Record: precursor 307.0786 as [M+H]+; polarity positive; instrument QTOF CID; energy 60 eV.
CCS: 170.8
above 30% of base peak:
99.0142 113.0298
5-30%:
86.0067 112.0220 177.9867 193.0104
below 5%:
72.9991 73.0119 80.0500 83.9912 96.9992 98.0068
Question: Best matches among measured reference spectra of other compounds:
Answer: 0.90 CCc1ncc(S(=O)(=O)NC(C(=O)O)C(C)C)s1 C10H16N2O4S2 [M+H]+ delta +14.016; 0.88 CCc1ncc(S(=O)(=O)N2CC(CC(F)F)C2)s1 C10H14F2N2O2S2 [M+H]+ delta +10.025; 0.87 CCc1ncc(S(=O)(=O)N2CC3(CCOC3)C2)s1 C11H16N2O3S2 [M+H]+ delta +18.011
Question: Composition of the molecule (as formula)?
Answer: C11H18N2O4S2
Question: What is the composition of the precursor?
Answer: C11H19N2O4S2+
Question: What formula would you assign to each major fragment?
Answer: 193.0104 C5H9N2O2S2+; 177.9867 C4H6N2O2S2+; 113.0298 C5H7NS+; 112.0220 C5H6NS+; 99.0142 C4H5NS+; 86.0067 C3H4NS+
Question: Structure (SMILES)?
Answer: CCc1ncc(S(=O)(=O)NC(CC(C)C)C(=O)O)s1
